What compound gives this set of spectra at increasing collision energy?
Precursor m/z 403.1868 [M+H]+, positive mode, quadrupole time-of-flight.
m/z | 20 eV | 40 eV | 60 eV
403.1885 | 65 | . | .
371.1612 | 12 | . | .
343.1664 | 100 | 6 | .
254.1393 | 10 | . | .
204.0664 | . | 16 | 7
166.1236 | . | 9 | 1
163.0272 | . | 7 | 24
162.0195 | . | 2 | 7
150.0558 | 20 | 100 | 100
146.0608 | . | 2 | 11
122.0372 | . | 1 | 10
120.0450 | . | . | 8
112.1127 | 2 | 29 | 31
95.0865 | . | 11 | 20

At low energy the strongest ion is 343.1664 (C19H23N2O4+), but at high energy 150.0558 (C8H8NO2+) outgrows it.
Elemental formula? C21H26N2O6. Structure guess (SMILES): O=C1CC(C(=O)NC2(C(=O)OC)CCC(C)CC2)CN1c1ccc2c(c1)OCO2. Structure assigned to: methyl 1-[1-(1,3-dioxaindan-5-yl)-5-oxopyrrolidine-3-amido]-4-methylcyclohexane-1-carboxylate.
